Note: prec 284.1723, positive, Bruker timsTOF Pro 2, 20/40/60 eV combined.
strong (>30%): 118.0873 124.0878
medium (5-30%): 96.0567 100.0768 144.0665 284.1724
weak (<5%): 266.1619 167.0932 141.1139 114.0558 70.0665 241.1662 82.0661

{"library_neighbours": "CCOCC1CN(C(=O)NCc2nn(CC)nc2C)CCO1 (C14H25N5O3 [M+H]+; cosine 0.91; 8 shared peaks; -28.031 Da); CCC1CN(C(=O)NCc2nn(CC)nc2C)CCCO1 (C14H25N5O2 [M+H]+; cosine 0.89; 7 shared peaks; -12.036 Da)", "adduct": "[M+H]+", "candidate_formulas": "C9H22FN5O4 (-2.0 ppm), C12H21N5O3 (+2.1 ppm), C10H23F2N5S (+2.8 ppm), C7H22ClN9O (+5.1 ppm); 11 CHNOPSFCl formulas within 10 ppm", "formula": "C12H21N5O3", "fragments": "124.0878 C6H10N3+, 118.0873 C5H12NO2+, 96.0567 C4H6N3+", "smiles": "CCn1nc(C)c(CNC(=O)N2CCOCC2CO)n1", "name": "(3R)-N-[(2-ethyl-5-methyl-2H-1,2,3-triazol-4-yl)methyl]-3-(hydroxymethyl)morpholine-4-carboxamide"}
